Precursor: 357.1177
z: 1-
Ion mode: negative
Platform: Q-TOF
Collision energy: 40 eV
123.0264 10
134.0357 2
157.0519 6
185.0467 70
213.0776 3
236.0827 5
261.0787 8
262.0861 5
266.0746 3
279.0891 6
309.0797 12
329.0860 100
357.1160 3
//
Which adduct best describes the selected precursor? [M-H]-. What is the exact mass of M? 358.1241. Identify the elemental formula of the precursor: C18H15F2N4O2-. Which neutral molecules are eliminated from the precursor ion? C2H4 (ethylene) to 329.0860. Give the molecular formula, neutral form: C18H16F2N4O2. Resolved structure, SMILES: O=C(Nc1ccc2nnc(C3CCC3)n2c1)c1cccc(OC(F)F)c1.
